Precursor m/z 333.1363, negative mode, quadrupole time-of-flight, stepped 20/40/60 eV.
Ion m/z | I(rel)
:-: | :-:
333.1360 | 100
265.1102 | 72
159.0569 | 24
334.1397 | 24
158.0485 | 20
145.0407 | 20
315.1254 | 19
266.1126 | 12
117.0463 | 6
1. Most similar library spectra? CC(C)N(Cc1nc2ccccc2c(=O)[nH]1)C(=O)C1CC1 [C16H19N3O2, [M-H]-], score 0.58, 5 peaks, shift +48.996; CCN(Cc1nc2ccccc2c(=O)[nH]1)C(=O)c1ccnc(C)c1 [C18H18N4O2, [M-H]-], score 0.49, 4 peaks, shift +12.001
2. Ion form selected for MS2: [M-H]-
3. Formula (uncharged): C19H18N4O2
4. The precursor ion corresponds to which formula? C19H17N4O2-
5. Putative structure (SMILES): N1C(=O)CC(C)N(Cc2nc3ccccc3c(=O)[nH]2)c2ccccc21
6. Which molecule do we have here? 4-methyl-5-[(4-oxo-3,4-dihydroquinazolin-2-yl)methyl]-2,3,4,5-tetrahydro-1H-1,5-benzodiazepin-2-one
